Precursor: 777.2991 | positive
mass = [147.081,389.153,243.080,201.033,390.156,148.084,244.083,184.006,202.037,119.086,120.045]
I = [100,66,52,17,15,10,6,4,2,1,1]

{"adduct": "[2M+H]+", "formula": "C20H24N2O4S", "fragments": "389.153 C20H25N2O4S+; 243.080 C10H15N2O3S+; 184.006 C7H6NO3S+; 147.081 C10H11O+", "rdbe": "10", "smiles": "c1ccc(C(=O)NC2CCCc3c(O)cccc32)cc1S(=O)(=O)NC(C)C", "name": "N-(5-hydroxy-1,2,3,4-tetrahydronaphthalen-1-yl)-3-[(propan-2-yl)sulfamoyl]benzamide", "instrument": "Bruker timsTOF Pro 2", "collision_energy": "20/40/60 eV combined", "ccs": "279.4"}
